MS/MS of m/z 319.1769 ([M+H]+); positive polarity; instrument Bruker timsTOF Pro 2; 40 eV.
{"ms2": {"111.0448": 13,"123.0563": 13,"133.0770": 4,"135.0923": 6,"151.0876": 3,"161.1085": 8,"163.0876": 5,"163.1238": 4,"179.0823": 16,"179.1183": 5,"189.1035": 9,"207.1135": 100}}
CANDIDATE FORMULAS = C16H22N4O3 (+1.4 ppm), C13H26ClF3N2O (+3.3 ppm), C11H22F4N4O2 (+5.5 ppm); 24 CHNOPSFCl formulas within 10 ppm
FORMULA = C16H22N4O3
FRAGMENTS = 207.1135 C11H15N2O2+, 189.1035 C11H13N2O+, 179.1183 C10H15N2O+, 179.0823 C9H11N2O2+, 161.1085 C10H13N2+, 135.0923 C8H11N2+, 123.0563 C6H7N2O+, 111.0448 C6H7O2+
GROUPS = amide; imidazole
SMILES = CCn1ccnc1C1OCCCC1C(=O)N(C)Cc1ccon1
